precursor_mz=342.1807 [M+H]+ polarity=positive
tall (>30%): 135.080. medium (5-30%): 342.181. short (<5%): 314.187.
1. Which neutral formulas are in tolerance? C9H21F2N9O3 (-0.3 ppm), C15H27F3NO2P (+0.8 ppm), C19H23N3O3 (-1.5 ppm); 21 CHNOPSFCl formulas within 5 ppm
2. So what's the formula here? C19H23N3O3
3. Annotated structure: c1cc(N2CCN(Cc3ccccc3OCC)CC2=O)cc(OC)n1
4. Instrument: Orbitrap ID-X
5. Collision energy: 20% (normalized)
